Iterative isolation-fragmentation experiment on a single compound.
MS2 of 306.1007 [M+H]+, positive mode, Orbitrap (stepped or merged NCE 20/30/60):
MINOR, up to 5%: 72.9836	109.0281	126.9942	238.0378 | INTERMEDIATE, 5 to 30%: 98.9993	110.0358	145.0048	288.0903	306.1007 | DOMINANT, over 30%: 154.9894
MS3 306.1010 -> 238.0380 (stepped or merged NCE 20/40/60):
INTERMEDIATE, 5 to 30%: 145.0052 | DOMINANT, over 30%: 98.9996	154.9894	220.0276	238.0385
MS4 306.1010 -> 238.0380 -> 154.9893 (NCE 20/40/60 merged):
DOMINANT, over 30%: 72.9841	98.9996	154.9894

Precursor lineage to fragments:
C15H17ClN3O2+ -(C5H8)-> C10H9ClN3O2+ -(C3H5N3)-> C7H4ClO2+
- Write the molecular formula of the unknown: C15H16ClN3O2
- Any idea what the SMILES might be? c1(NC(=O)c2cc(O)ccc2Cl)cc(C2CCCC2)[nH]n1
